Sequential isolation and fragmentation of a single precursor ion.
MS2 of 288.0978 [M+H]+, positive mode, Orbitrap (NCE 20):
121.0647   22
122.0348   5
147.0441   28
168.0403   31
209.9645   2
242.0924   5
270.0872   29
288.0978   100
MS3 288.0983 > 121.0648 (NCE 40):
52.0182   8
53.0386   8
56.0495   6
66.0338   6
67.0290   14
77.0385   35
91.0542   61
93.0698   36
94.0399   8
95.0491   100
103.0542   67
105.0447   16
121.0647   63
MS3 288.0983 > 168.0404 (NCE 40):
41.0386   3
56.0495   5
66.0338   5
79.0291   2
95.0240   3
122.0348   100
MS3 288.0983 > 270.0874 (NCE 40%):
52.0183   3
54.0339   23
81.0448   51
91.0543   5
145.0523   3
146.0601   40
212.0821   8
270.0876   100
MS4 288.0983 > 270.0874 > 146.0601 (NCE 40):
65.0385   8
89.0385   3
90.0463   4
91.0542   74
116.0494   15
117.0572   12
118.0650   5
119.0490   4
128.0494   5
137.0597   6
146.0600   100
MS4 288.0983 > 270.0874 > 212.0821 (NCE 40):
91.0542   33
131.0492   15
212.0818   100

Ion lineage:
C14H14N3O4+ -(C6H5N3O3)-> C8H9O+
C14H14N3O4+ -(C8H8O)-> C6H6N3O3+
C14H14N3O4+ -(H2O)-> C14H12N3O3+ -(C5H4N2O2)-> C9H8NO+
C14H14N3O4+ -(H2O)-> C14H12N3O3+ -(C2H2O2)-> C12H10N3O+
Formula	C14H13N3O4
Smiles	c1cc2c(cc1C(=O)Nc1ccn(CC(=O)O)n1)CCO2
